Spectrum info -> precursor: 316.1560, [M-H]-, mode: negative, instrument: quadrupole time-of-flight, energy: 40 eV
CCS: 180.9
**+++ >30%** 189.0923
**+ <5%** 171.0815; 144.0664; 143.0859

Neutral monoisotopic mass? 317.1627
Formulas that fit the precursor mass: C11H23N7O2S (-0.4 ppm), C18H23NO4 (+1.8 ppm), C11H20F5N5 (-1.9 ppm), C16H28FNS2 (-4.6 ppm); 26 CHNOPSFCl formulas within 10 ppm
Which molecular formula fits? C18H23NO4
Key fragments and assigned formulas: 189.0923 C12H13O2-; 171.0815 C12H11O-; 144.0664 C6H10NO3-
Propose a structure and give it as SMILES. O=C(O)CC1CN(C(=O)CC2CCc3ccccc3C2)CCO1
